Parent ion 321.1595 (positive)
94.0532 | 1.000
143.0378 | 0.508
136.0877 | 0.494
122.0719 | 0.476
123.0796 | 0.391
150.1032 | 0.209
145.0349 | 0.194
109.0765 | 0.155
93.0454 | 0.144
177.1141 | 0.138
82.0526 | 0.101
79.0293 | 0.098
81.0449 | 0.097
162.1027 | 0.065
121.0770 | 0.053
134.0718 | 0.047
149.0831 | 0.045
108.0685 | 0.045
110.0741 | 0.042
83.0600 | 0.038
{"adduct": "[M+H]+", "neutral_mass": "320.1516", "formula": "C15H21ClN6", "fragments": "143.0378 C6H8ClN2+, 136.0877 C7H10N3+, 123.0796 C6H9N3+, 122.0719 C6H8N3+, 94.0532 C5H6N2+", "groups": "tertiary amine; piperazine; pyrazole; pyrimidine; aryl chloride", "smiles": "Cc1nccc(N2CCN(Cc3c(Cl)c(C)nn3C)CC2)n1", "instrument": "Bruker timsTOF Pro 2", "collision_energy": "60 eV", "ccs": "183.0"}
